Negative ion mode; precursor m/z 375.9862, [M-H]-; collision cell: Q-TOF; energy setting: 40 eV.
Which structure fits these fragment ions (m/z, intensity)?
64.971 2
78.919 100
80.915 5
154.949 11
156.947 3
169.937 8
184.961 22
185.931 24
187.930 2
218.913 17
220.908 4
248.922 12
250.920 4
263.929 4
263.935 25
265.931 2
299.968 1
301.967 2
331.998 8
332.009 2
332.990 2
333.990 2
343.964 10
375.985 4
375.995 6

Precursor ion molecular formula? C13H15BrNO5S-. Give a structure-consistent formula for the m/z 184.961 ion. C7H6BrO-. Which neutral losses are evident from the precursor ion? CH4O (methanol) to 343.964; CO2 (carbon dioxide) to 331.998. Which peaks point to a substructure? 78.919 = bromide. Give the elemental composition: C13H16BrNO5S. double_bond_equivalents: 6. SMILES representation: COc1ccc(Br)cc1S(=O)(=O)N1CCC(C(=O)O)CC1.
